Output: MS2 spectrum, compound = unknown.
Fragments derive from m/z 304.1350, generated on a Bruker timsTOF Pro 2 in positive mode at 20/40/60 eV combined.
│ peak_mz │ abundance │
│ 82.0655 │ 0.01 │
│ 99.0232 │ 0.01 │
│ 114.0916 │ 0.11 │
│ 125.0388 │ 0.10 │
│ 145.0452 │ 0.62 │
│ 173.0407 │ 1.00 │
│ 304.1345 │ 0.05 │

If [M+H]+ is correct, the neutral compound is 304.1350 - 1.0073 = 303.1277 Da.
We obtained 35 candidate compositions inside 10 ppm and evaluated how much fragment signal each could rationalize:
C8H20F2N5O3P +1.8 ppm, 99%
C17H18FNO3 +2.2 ppm, 100%
C7H16F3N7O3 +3.5 ppm, 99%
C7H19F2N7O2S -3.9 ppm, 100%
Tie-break: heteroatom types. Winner C17H18FNO3 (+2.2 ppm, RDBE 9); runner-up C7H19F2N7O2S needs more element kinds.
Sub-formulas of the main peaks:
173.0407 C11H6FO+, loss of C6H13NO2
145.0452 C10H6F+, loss of C7H13NO3
125.0388 C10H5+, loss of C7H14FNO3
114.0916 C6H12NO+, loss of C11H7FO2
Which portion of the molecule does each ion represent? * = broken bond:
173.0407 *C(=O)c1ccc(F)c2ccccc12
145.0452 *c1ccc(F)c2ccccc12
125.0388 *c1ccc(*)c2ccccc12
114.0916 *CC1CC(OC)CN1*
Output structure COC1CC(CO)N(C(=O)c2ccc(F)c3ccccc23)C1, formula C17H18FNO3.
